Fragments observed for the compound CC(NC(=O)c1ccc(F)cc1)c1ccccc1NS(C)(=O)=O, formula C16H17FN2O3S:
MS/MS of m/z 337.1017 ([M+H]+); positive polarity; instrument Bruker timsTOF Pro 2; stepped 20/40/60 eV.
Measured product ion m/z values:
mz;Int. %;label
91.0550;6.8;
95.0297;2.3;C6H4F+
104.0501;2.2;
117.0581;2.1;
118.0657;25.8;
119.0738;100.0;
123.0251;7.9;C7H4FO+
140.0513;2.3;C7H7FNO+
198.0591;25.9;
